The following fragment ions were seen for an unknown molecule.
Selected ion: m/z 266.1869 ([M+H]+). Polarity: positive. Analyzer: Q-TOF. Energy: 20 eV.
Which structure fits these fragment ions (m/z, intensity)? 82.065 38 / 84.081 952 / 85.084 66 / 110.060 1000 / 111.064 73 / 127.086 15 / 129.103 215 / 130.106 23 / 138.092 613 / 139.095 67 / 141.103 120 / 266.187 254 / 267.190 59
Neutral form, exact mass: 265.1790. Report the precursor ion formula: C14H24N3O2+. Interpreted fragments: 141.103 C7H13N2O+; 138.092 C8H12NO+; 129.103 C6H13N2O+; 110.060 C6H8NO+; 84.081 C5H10N+; 82.065 C5H8N+. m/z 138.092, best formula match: C8H12NO+. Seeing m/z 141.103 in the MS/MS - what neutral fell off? C7H11NO. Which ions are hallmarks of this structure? 84.081 = tetrahydropyridinium (piperidine type). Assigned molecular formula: C14H23N3O2. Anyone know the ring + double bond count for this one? 5. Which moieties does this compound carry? amide; secondary amine; piperidine. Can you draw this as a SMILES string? CCc1noc(CC)c1CNC(=O)C1CCCCN1.
